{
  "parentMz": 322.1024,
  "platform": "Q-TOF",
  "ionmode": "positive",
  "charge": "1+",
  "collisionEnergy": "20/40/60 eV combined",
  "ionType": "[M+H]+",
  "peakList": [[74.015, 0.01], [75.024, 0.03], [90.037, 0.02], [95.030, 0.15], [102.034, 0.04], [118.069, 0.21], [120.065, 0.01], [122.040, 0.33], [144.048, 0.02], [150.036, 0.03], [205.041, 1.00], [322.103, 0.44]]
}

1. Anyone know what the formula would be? C15H16FN3O2S
2. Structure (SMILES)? O=C(c1nn(-c2ccccc2F)cc1O)N1CCCSCC1
3. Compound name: 1-(2-fluorophenyl)-3-(1,4-thiazepane-4-carbonyl)-1H-pyrazol-4-ol
